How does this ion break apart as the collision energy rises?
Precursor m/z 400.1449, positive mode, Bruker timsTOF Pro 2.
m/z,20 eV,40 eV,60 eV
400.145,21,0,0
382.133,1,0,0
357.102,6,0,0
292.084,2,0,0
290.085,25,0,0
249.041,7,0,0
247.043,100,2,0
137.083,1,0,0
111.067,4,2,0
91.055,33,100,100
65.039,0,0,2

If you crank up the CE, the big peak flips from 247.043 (C13H11O3S+) to 91.055 (C7H7+).
1. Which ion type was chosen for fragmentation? [M+H]+
2. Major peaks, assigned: 290.085 C15H16NO3S+; 247.043 C13H11O3S+; 91.055 C7H7+
3. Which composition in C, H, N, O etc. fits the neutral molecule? C19H21N5O3S
4. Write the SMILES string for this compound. CC(NS(=O)(=O)c1ccc(OCc2ccccc2)cc1)c1nnnn1C1CC1
